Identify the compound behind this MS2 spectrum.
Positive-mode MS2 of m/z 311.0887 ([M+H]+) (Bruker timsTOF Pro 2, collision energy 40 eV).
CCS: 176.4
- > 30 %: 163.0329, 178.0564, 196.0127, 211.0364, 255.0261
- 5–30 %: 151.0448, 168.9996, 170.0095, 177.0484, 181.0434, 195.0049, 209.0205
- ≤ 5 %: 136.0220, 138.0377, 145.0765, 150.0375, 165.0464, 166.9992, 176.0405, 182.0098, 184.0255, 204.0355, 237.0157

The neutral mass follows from [M+H]+ as 311.0887 - 1.0073 = 310.0814 Da.
65 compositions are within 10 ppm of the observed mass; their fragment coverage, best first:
C14H18N2O2S2 +1.5 ppm, 98%
C12H23O3PS2 -3.9 ppm, 91%
C12H20FO4PS +3.3 ppm, 90%
C7H15F4N4O3P -1.2 ppm, 89%
C13H23ClO2S2 -4.4 ppm, 89%
Looks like C14H18N2O2S2 is the answer: fragments fit, +1.5 ppm, RDBE 7.
Going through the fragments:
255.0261 C10H11N2O2S2+, loss of butene (C4H8)
237.0157 C10H9N2OS2+, loss of C4H10O
211.0364 C9H11N2S2+, loss of a Boc group, as isobutene + CO2 (C5H8O2)
209.0205 C9H9N2S2+, loss of C5H10O2
196.0127 C8H8N2S2+, loss of C6H11O2
195.0049 C8H7N2S2+, loss of C6H12O2
163.0329 C8H7N2S+, loss of C6H12O2S
Parts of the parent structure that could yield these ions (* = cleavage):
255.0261 *OC(=O)CSc1ncnc2sc(C)c(C)c12
237.0157 *C(=O)CSc1ncnc2sc(C)c(C)c12
211.0364 *CSc1ncnc2sc(C)c(C)c12
209.0205 *CSc1ncnc2sc(C)c(C)c12
Best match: Cc1sc2ncnc(SCC(=O)OC(C)(C)C)c2c1C [C14H18N2O2S2]
